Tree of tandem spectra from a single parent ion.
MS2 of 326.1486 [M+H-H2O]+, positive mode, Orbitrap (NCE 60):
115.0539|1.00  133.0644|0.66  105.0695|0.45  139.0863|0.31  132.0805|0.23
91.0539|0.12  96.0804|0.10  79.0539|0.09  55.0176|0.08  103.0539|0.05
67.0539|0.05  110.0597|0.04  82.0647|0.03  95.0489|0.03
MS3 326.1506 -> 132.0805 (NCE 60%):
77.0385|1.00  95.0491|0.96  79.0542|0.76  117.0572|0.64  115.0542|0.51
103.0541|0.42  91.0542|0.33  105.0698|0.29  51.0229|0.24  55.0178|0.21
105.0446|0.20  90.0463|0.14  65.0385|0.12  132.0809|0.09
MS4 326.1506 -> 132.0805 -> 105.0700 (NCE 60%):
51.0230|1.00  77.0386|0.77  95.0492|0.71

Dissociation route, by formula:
C18H20N3O3+ -(C9H10N2O3)-> C9H10N+ -(CHN)-> C8H9+
Question: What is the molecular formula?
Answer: C18H21N3O4
Question: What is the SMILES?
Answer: O=C(CN1C(=O)NC2(CCCC2)C1=O)NC1c2ccccc2CC1O
